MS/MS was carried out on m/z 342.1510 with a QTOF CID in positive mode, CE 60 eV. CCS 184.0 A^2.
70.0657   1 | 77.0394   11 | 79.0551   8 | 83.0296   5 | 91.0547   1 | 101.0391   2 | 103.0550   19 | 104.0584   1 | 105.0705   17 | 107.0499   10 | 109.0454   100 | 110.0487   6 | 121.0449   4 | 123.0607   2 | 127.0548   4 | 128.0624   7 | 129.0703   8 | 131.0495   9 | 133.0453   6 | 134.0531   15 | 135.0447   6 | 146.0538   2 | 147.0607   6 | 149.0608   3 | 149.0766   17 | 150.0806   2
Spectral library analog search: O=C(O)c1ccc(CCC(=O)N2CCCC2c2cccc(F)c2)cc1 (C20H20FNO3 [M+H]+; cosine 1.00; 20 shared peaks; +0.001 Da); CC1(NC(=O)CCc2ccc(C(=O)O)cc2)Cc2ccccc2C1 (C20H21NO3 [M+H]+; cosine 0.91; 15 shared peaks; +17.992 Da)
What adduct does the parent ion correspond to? [M+H]+
Which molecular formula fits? C20H20FNO3
Major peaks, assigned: 149.0766 C10H10F+, 134.0531 C9H7F+, 109.0454 C7H6F+
Name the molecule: 4-{3-[2-(4-fluorophenyl)pyrrolidin-1-yl]-3-oxopropyl}benzoic acid
Assigned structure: c1cc(CCC(=O)N2CCCC2c2ccc(F)cc2)ccc1C(=O)O
